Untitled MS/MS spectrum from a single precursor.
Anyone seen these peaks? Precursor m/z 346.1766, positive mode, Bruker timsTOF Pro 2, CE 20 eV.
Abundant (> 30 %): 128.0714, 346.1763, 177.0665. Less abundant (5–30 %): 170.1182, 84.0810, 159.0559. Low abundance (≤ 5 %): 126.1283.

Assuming [M+H]+, what neutral mass results? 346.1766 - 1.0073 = 345.1693 Da.
Against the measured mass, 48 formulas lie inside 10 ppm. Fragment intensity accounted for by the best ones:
C11H23N9O2S -0.6 ppm, 96%
C18H23N3O4 +1.4 ppm, 100%
C12H24N7O3P +4.3 ppm, 96%
Most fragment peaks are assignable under C18H23N3O4, so it is kept (+1.4 ppm, RDBE 9).
Sub-formulas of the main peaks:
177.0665 C9H9N2O2+, loss of C9H15NO2
170.1182 C9H16NO2+, loss of C9H8N2O2
159.0559 C9H7N2O+, loss of C9H17NO3
128.0714 C6H10NO2+, loss of C12H14N2O2
84.0810 C5H10N+, loss of C13H14N2O4; tetrahydropyridinium (piperidine type)
For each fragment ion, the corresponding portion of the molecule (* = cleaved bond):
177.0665 *OC(=O)c1cn2c(C)cccc2n1
170.1182 *C1CCN(C(=O)OC(C)C)CC1
159.0559 *C(=O)c1cn2c(C)cccc2n1
84.0810 *C1CCN(*)CC1
With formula C18H23N3O4, the structure that explains the spectrum is Cc1cccc2nc(C(=O)OC3CCN(C(=O)OC(C)C)CC3)cn12.
